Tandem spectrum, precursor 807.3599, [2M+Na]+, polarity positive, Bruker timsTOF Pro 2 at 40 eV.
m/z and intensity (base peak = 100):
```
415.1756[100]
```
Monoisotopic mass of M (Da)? 392.1848
Molecular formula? C22H24N4O3
Rings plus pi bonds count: 13
